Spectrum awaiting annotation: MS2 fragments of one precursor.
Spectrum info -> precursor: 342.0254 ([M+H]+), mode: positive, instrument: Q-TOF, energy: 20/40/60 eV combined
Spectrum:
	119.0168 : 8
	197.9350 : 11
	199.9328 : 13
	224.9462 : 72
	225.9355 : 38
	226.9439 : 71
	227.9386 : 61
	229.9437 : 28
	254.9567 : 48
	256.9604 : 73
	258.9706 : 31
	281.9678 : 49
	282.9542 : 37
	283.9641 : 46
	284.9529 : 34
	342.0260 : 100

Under [M+H]+, neutral M equals 342.0254 - 1.0073 = 341.0181 Da.
Allowing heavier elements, C13H13BrFN3O2 fits at +1.8 ppm (RDBE 8).
Subformula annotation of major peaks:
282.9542 C10H5BrFN2O2+, loss of C3H9N
281.9678 C10H6BrFN3O+, loss of C3H8O
254.9567 C9H5BrFN2O+, loss of C4H9NO
224.9462 C8H3BrFN2+, loss of C5H11NO2
Structural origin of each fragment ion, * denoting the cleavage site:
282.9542 *C(=O)Cc1nc2cc(F)c(Br)cc2c(=O)[nH]1
254.9567 *Cc1nc2cc(F)c(Br)cc2c(=O)[nH]1
It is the C13H13BrFN3O2 compound drawn as CC(C)NC(=O)Cc1nc2cc(F)c(Br)cc2c(=O)[nH]1.
